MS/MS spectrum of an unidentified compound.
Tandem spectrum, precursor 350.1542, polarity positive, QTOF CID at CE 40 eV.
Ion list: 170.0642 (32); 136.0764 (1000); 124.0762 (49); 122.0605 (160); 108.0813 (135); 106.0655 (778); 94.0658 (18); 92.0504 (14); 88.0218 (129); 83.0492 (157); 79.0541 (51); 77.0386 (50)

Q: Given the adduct [M+H]+, what is the neutral mass? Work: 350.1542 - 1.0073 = 349.1469 Da.
Accurate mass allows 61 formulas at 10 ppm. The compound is C17H23N3O3S (+2.6 ppm, 8 rings plus double bonds).
Fragments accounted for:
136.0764 C8H10NO+, loss of C9H14N2O2S
122.0605 C7H8NO+, loss of C10H16N2O2S
108.0813 C7H10N+, loss of C10H14N2O3S
106.0655 C7H8N+, loss of C10H16N2O3S
83.0492 C5H7O+, loss of C12H17N3O2S
Fragment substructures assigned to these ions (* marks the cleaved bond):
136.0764 *Cc1ccc(C)nc1OC
122.0605 *c1ccc(C)nc1OC
108.0813 *Cc1ccc(C)nc1*
106.0655 *Cc1ccc(C)nc1*
Structure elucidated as COc1nc(C)ccc1CNC(=O)C1CSCN1C(=O)C1CCC1; its formula is C17H23N3O3S.
